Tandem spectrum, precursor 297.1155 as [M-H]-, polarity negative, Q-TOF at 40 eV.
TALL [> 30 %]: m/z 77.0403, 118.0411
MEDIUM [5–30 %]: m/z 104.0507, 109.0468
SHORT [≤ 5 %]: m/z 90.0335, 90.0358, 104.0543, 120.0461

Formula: C16H15FN4O
Groups: amide, benzene ring, aryl fluoride
Smiles: O=C(Cn1nnc2ccccc21)NCCc1cccc(F)c1
